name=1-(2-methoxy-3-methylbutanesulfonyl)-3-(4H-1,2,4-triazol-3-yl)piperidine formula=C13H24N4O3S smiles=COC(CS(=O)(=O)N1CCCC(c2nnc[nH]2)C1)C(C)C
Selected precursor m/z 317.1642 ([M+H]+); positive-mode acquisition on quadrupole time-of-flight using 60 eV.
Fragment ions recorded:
153.114: 12 | 151.098: 26 | 147.067: 6 | 136.087: 7 | 124.087: 100
123.068: 10 | 122.072: 31 | 120.056: 12 | 112.022: 6 | 96.056: 40
95.061: 6 | 87.081: 6 | 83.048: 9 | 82.066: 9 | 82.041: 18
78.035: 6
Collision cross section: 174.3
